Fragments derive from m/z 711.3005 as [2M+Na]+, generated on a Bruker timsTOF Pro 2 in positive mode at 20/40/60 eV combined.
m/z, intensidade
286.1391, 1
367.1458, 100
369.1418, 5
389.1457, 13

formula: C19H24N2O2S
